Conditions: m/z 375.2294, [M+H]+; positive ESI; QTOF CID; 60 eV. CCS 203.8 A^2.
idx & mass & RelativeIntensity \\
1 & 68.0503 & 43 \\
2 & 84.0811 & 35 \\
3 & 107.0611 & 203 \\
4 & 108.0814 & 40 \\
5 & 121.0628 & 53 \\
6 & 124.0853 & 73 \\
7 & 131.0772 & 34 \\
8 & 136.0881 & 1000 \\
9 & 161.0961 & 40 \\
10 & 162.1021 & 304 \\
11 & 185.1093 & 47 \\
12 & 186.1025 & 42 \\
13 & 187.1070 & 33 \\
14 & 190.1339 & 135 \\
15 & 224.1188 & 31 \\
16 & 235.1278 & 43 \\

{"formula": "C22H26N6", "smiles": "CCc1cc(N2CCC(Nc3ccnc(Cc4ccccc4)n3)CC2)ncn1"}
